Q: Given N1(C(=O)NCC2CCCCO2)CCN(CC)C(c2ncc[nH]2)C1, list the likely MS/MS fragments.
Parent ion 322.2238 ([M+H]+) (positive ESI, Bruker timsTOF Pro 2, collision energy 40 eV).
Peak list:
113.108; 999 "C6H13N2+" / 111.092; 178 "C6H11N2+" / 84.069; 129 "C4H8N2+" / 84.081; 107 "C5H10N+" / 254.187; 95 "C13H24N3O2+" / 83.061; 27 "C4H7N2+" / 99.092; 24 "C5H11N2+"
Ion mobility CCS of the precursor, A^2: 179.4
